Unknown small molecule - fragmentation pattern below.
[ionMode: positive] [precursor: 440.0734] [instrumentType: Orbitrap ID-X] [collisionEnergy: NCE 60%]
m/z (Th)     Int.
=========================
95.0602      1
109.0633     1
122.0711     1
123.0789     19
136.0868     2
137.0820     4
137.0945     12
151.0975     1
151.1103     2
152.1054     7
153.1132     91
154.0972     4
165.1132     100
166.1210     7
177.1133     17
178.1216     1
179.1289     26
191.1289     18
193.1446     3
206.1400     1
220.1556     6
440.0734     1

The [M+H]+ assignment implies a neutral mass of 440.0734 - 1.0073 = 439.0661 Da.
Elemental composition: C17H22BrN5O2S, -3.7 ppm, RDBE 9.
Subformula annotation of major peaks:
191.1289 C10H15N4+, loss of C7H8BrNO2S
179.1289 C9H15N4+, loss of C8H8BrNO2S
165.1132 C8H13N4+, loss of C9H10BrNO2S
153.1132 C7H13N4+, loss of C10H10BrNO2S
123.0789 C6H9N3+, loss of C11H14BrN2O2S
Proposed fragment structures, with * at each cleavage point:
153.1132 *N(*)c1nc(C)cc(N(C)C)n1
The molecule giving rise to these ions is Cc1cc(N(C)C)nc(N2CCN(S(=O)(=O)c3ccc(Br)cc3)CC2)n1 (C17H22BrN5O2S).
